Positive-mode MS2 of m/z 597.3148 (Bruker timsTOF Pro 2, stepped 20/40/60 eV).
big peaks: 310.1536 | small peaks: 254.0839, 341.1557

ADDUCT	[2M+Na]+
FORMULA	C16H21N3O2
FRAGMENTS	310.1536 C16H21N3NaO2+
